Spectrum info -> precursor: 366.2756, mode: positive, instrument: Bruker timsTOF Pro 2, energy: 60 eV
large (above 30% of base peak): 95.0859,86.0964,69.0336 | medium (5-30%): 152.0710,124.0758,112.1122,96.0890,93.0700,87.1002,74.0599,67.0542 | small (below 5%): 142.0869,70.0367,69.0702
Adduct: [M+H]+
Neutral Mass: 365.2678
Formula: C20H35N3O3
Groups: amide, alcohol, tertiary amine, piperidine
Smiles: CC(O)C(NC(=O)C1CC1)C(=O)NCC1(N2CCCCC2)CCCCC1
